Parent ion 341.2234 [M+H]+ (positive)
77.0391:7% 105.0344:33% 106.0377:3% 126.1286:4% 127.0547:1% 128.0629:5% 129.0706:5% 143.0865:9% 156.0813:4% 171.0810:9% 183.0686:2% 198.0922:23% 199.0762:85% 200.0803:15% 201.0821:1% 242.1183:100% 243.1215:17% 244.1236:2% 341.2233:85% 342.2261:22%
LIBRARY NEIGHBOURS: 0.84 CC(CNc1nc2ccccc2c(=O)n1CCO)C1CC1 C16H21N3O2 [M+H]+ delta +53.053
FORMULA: C21H28N2O2
DIAGNOSTIC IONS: 77.0391 = phenyl
SMILES: Cc1oc(-c2ccccc2)c(C(=O)NCCN2CCCCC2C)c1C
INSTRUMENT: Bruker timsTOF Pro 2
COLLISION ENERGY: stepped 20/40/60 eV
CCS: 186.2
